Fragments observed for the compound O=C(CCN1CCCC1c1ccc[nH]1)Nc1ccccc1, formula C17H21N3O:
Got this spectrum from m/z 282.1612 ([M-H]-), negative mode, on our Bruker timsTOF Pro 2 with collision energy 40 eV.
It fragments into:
92.051(25) C6H6N-
105.058(5) C7H7N-
106.066(15) C7H8N-
107.061(8) C6H7N2-
118.066(11) C8H8N-
133.077(18) C8H9N2-
135.093(100) C8H11N2-
146.060(13) C9H8NO-
Collision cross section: 167.4
